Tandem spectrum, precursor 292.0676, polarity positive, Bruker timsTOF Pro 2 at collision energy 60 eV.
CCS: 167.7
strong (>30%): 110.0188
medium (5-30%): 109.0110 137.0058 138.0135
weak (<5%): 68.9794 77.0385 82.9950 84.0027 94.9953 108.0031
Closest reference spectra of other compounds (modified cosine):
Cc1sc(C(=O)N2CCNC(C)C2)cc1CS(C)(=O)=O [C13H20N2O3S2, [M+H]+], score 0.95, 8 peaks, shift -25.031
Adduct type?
[M+H]+
Monoisotopic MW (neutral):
291.0599
Which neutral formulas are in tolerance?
C11H17NO4S2 (+1.5 ppm), C14H14ClN3S (+2.2 ppm), C12H16ClFNO2P (+4.1 ppm); 48 CHNOPSFCl formulas within 10 ppm
Write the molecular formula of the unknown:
C11H17NO4S2
Proposed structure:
O=S(C)(=O)Cc1cc(C(=O)NCC(C)O)sc1C
